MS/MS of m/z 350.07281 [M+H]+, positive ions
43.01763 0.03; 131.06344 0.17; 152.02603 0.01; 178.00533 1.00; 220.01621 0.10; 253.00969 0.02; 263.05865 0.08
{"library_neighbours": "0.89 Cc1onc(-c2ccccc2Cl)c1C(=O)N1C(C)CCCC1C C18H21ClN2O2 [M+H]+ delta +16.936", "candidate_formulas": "C9H15F4N5OS2 (+0.3 ppm), C16H16ClN3O2S (+1.0 ppm), C12H19Cl2F2NO4 (-1.1 ppm); 53 CHNOPSFCl formulas within 5 ppm", "formula": "C16H16ClN3O2S", "fragments": "263.05865 C13H12ClN2O2+; 220.01621 C11H7ClNO2+; 178.00533 C9H5ClNO+; 131.06344 C5H11N2S+", "rdbe": "10", "smiles": "CCSC1=NCCN1C(=O)c1c(-c2ccccc2Cl)noc1C", "instrument": "Orbitrap ID-X", "collision_energy": "30% (normalized)"}
